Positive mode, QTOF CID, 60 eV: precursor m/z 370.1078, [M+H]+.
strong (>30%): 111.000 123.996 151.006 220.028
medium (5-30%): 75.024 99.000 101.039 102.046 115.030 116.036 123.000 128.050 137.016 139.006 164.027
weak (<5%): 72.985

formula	C18H16ClN5O2
name	2-(3-chlorophenyl)-4-methyl-5-{7-methyl-1H,2H,3H-pyrido[2,3-b][1,4]oxazine-1-carbonyl}-2H-1,2,3-triazole
smiles	Cc1cnc2c(c1)N(C(=O)c1nn(-c3cccc(Cl)c3)nc1C)CCO2
